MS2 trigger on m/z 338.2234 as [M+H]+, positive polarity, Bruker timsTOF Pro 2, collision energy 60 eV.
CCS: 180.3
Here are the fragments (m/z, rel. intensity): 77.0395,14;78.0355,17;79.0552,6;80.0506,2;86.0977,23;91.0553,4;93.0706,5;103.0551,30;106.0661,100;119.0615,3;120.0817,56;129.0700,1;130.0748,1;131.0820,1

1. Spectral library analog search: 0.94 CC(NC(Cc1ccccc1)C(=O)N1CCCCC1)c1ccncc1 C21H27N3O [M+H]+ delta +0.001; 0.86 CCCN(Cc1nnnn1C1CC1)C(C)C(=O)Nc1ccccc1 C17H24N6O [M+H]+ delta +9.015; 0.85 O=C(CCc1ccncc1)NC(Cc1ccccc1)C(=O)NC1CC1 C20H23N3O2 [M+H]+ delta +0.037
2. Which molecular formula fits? C21H27N3O
3. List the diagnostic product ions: 120.0817 = phenylalanine immonium, 91.0553 = benzyl/tropylium, 77.0395 = phenyl
4. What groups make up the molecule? amide, secondary amine, benzene ring, pyridine, piperidine
5. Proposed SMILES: CC(NC(Cc1ccccc1)C(=O)N1CCCCC1)c1cccnc1
